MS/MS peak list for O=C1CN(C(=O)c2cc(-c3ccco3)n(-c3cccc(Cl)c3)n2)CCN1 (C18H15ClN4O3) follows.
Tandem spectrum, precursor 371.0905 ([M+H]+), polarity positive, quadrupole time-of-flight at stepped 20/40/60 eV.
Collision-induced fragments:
106.0292 / 0.032
153.0575 / 0.022
179.0608 / 0.244
208.0640 / 0.126
270.0433 / 0.063
271.0274 / 1.000
289.0372 / 0.023
314.0694 / 0.134
343.0962 / 0.092
371.0909 / 0.242
